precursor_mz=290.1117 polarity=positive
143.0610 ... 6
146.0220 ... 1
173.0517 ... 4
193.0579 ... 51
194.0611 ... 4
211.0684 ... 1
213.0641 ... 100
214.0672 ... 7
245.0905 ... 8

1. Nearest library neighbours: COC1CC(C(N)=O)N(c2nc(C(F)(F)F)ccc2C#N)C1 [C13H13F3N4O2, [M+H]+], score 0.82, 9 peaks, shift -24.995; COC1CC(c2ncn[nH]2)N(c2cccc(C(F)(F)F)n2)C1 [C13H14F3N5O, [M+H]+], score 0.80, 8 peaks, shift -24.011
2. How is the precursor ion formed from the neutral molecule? [M+H]+
3. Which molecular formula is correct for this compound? C12H14F3N3O2
4. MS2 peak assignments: 245.0905 C11H12F3N2O+, 213.0641 C10H8F3N2+
5. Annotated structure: COC1CC(C(N)=O)N(c2cccc(C(F)(F)F)n2)C1
6. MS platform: Bruker timsTOF Pro 2
7. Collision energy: 40 eV
8. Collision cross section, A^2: 154.7
